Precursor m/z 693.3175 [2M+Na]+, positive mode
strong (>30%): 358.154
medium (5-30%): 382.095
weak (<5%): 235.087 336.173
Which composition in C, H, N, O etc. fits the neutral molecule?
C20H21N3O2
Precursor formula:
C40H42N6NaO4+
Structural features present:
amide, alcohol, aniline nitrogen, nitrile, benzene ring, pyrrolidine
Structure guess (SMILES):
N#Cc1ccccc1CNc1ccccc1C(=O)N1CCCC1CO
Common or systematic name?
2-[({2-[2-(hydroxymethyl)pyrrolidine-1-carbonyl]phenyl}amino)methyl]benzonitrile
MS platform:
Bruker timsTOF Pro 2
Collision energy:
20/40/60 eV combined
CCS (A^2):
257.3
